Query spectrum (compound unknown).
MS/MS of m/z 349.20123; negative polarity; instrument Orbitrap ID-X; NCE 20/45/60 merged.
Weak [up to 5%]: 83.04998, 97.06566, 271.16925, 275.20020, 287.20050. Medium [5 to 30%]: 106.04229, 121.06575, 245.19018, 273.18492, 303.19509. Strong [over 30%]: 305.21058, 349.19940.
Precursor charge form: [M-H]-
Neutral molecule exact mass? 350.2093
Assigned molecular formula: C20H30O5
Rings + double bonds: 6
What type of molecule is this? Naphthofurans
Any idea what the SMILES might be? CC1C2=CC(=O)OC2(O)CC2C1C(O)CC1C(C)(CO)CCCC21C
